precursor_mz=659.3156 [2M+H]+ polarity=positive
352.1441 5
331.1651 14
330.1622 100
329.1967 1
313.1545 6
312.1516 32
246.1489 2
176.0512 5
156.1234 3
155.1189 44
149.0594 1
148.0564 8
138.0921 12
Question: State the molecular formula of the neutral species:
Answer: C18H20FN3O2
Question: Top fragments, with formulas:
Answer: 176.0512 C10H7FNO+; 155.1189 C8H15N2O+
Question: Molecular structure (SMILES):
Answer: O=C(Cc1c[nH]c2cc(F)ccc12)NC1CCC(=O)NC12CCC2
Question: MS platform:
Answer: Bruker timsTOF Pro 2
Question: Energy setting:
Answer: 40 eV
Question: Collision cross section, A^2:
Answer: 246.0
